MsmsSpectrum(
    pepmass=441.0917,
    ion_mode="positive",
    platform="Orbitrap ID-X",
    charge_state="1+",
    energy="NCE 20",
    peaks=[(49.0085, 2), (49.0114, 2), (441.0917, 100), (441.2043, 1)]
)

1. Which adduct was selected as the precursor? [M+H]+
2. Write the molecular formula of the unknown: C21H21BrN4O2
3. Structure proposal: O=C(Cc1ccccc1Br)NC1(c2nc(-c3ccncc3)no2)CCCCC1
